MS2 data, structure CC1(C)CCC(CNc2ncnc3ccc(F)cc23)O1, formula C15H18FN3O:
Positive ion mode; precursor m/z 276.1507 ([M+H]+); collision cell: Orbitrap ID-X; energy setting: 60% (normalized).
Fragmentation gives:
m/z int label
202.0772 1.00 C11H9FN3+
190.0771 0.15 C10H9FN3+
188.0614 0.09 C10H7FN3+
187.0663 0.10 C11H8FN2+
176.0616 0.64 C9H7FN3+
175.0663 0.59 C10H8FN2+
164.0614 0.78 C8H7FN3+
163.0662 0.29
149.0506 0.49 C8H6FN2+
147.0349 0.26 C8H4FN2+
95.0851 0.39 C7H11+
69.0695 0.32 C5H9+
67.0539 0.37 C5H7+
55.0540 0.11 C4H7+
43.0177 0.13 C2H3O+
41.0384 0.11 C3H5+
